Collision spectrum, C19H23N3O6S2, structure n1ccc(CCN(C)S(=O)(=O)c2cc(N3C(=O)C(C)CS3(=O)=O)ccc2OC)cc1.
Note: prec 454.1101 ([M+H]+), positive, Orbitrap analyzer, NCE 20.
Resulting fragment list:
MZ        I         annotation
-----------------------------
106.0649  104       C7H8N+
336.0208  49
361.0521  192       C13H17N2O6S2+
454.1103  999       C19H24N3O6S2+
